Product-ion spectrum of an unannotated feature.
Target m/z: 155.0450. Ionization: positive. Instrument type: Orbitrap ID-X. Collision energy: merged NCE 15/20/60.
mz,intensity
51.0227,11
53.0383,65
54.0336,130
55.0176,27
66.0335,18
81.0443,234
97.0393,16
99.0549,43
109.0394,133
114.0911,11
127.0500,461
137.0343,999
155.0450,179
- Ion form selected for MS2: [M+H]+
- Give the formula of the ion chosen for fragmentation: C6H7N2O3+
- Determine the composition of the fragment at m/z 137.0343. C6H5N2O2+
- Which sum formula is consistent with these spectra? C6H6N2O3
- Calculate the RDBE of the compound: 5
- Which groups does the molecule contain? carboxylic acid
- Canonical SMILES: O=C(O)Cc1ccn[nH]c1=O
